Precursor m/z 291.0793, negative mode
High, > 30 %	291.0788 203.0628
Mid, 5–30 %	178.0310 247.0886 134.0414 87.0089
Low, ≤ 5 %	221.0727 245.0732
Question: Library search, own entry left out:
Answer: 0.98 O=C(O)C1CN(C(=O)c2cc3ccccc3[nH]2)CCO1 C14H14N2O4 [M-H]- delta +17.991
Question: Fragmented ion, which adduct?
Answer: [M-H]-
Question: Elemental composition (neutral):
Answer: C14H13FN2O4
Question: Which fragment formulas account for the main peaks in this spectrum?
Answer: 247.0886 C13H12FN2O2-; 221.0727 C11H10FN2O2-; 203.0628 C11H8FN2O-; 134.0414 C8H5FN-; 87.0089 C3H3O3-
Question: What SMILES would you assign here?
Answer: O=C(O)C1CN(C(=O)c2cc3c(F)cccc3[nH]2)CCO1
Question: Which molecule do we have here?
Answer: 4-(4-fluoro-1H-indole-2-carbonyl)morpholine-2-carboxylic acid
Question: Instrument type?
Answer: Bruker timsTOF Pro 2
Question: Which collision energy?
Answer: 20 eV
Question: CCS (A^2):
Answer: 162.7
